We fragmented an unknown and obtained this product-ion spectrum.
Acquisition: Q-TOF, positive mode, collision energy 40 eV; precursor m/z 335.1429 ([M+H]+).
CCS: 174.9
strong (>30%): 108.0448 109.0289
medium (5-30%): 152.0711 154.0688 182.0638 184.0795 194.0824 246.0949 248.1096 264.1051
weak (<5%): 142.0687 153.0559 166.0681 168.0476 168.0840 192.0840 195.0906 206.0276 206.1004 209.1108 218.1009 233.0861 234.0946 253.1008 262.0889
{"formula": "C17H22N2O3S", "smiles": "CC(C)(C)c1csc(C2CN(C(=O)c3ccc(C)o3)CCO2)n1"}
